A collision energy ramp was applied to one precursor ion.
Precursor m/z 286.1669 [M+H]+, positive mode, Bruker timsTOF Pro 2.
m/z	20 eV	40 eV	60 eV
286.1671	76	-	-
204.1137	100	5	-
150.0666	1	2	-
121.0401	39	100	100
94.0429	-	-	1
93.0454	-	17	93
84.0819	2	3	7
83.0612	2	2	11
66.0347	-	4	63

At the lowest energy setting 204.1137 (C11H14N3O+) is the base peak; at the highest, 121.0401 (C6H5N2O+) is.
- Assign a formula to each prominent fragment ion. 204.1137 C11H14N3O+, 121.0401 C6H5N2O+, 93.0454 C5H5N2+, 83.0612 C4H7N2+, 66.0347 C4H4N+
- Molecular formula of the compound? C15H19N5O
- Tentative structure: Cc1ncncc1C(=O)N1CCCC(n2ccnc2C)C1
